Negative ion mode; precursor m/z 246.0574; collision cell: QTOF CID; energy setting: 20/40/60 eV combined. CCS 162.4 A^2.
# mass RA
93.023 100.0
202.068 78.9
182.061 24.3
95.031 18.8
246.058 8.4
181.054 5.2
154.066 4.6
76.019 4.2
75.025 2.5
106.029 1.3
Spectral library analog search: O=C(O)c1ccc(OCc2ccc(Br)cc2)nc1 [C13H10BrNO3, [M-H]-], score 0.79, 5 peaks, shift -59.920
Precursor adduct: [M-H]-
What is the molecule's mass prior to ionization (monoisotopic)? 247.0645
Candidate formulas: C13H10FNO3 (+0.8 ppm), C7H16Cl2FN3O (-3.1 ppm), C10H11F2NO4 (-3.8 ppm); 24 CHNOPSFCl formulas within 10 ppm
Molecular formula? C13H10FNO3
Which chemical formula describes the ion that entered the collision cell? C13H9FNO3-
What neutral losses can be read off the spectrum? CO2 (carbon dioxide) to 202.068
Structure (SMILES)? c1(F)ccccc1COc1ccc(C(=O)O)cn1
